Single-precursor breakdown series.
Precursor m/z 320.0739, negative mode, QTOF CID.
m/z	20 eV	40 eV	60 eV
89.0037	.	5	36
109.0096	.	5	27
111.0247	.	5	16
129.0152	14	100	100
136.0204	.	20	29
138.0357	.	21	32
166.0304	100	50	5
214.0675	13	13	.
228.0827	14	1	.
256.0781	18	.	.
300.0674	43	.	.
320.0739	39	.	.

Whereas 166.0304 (C8H5FNO2-) is the most intense fragment under gentle conditions, 129.0152 (C6H3F2O-) prevails under harsh ones.
{"adduct": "[M-H]-", "formula": "C16H13F2NO4", "smiles": "O=C(COc1ccc(F)cc1F)NCc1cccc(C(=O)O)c1", "name": "3-{[2-(2,4-difluorophenoxy)acetamido]methyl}benzoic acid"}
